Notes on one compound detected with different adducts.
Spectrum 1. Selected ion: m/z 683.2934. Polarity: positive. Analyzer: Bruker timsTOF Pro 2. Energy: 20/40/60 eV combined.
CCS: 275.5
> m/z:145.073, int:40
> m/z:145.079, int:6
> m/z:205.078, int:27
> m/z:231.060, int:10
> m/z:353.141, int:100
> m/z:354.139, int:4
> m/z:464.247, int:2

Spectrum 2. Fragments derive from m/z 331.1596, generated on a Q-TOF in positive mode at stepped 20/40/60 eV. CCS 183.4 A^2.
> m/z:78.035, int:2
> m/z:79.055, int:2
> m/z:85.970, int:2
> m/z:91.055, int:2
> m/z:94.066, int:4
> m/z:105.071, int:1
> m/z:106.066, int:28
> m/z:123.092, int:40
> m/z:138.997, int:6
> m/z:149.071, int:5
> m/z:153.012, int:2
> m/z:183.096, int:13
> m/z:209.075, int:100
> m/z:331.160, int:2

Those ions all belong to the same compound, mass 330.1521 from 683.2934 as [2M+Na]+, 330.1523 from 331.1596 as [M+H]+.
{"formula": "C17H22N4OS", "fragments": "from the [M+H]+ precursor, 209.075 C10H13N2OS+, 183.096 C9H15N2S+, 138.997 C5H3N2OS+, 123.092 C7H11N2+, 106.066 C7H8N+", "smiles": "O=C(NCCc1ccccn1)Nc1nc2c(s1)CCCCCC2"}
